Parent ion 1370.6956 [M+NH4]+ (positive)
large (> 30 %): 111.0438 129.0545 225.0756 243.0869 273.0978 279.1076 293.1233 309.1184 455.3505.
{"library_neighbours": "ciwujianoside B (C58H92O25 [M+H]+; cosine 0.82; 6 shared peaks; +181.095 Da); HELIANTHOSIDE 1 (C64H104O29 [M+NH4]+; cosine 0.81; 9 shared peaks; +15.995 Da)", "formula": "C64H104O30", "class": "Terpene glycosides", "smiles": "CC1OC(OC2C(OC3CCC4(C)C(CCC5(C)C4CC=C4C6CC(C)(C)CCC6(C(=O)OC6OCC(O)C(O)C6OC6OC(C)C(OC7OC(CO)C(O)C(O)C7O)C(O)C6O)C(O)CC45C)C3(C)C)OC(CO)C(OC3OCC(O)C(O)C3O)C2O)C(O)C(O)C1O", "name": "Helianthoside 2", "instrument": "Orbitrap ID-X", "collision_energy": "20% (normalized)"}
